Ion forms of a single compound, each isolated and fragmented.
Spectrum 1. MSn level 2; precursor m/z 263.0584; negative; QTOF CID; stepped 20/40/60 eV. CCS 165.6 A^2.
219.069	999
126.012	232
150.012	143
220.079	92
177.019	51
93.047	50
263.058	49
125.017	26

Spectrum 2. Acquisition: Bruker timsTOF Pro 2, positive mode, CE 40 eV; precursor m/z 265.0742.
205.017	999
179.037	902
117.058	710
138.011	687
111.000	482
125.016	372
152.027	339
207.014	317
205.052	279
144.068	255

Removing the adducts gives 264.0657 from 263.0584 as [M-H]-, 264.0669 from 265.0742 as [M+H]+.
{"formula": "C13H13ClN2O2", "fragments": "from the [M-H]- precursor, 219.069 C12H12ClN2-", "smiles": "CC(C)c1c(C(=O)O)cnn1-c1cccc(Cl)c1"}
